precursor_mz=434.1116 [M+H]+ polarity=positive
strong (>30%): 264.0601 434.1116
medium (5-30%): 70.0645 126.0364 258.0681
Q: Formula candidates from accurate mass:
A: C16H16ClF4N7O (+0.5 ppm), C20H24N3O2PS2 (-1.0 ppm), C16H21F2N5O3S2 (-2.5 ppm), C14H21F2NO12 (+2.6 ppm), C12H23F4NO9S (+3.1 ppm); 122 CHNOPSFCl formulas within 5 ppm
Q: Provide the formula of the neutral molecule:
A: C16H21F2N5O3S2
Q: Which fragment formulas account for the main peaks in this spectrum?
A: 70.0645 C4H8N+
Q: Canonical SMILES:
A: Cc1nc(CCNC(=O)C2CCCN2S(=O)(=O)c2cnn(C(F)F)c2C)cs1
Q: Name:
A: 1-{[1-(DIFLUOROMETHYL)-5-METHYL-1H-PYRAZOL-4-YL]SULFONYL}-N-[2-(2-METHYL-1,3-THIAZOL-4-YL)ETHYL]PROLINAMIDE
Q: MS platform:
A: Orbitrap ID-X
Q: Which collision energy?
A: NCE 20
